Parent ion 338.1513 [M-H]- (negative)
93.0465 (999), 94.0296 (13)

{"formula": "C19H21N3O3", "groups": "amide, benzene ring, pyridine", "smiles": "CC(=O)Nc1ccc(C(=O)N(CC2CCCO2)c2ccncc2)cc1", "instrument": "Bruker timsTOF Pro 2", "collision_energy": "60 eV", "ccs": "187.9"}
